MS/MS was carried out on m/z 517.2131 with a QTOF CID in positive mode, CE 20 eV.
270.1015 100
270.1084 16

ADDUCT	[2M+Na]+
NEUTRAL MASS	247.1121
FORMULA	C13H14FN3O
FRAGMENTS	270.1015 C13H14FN3NaO+
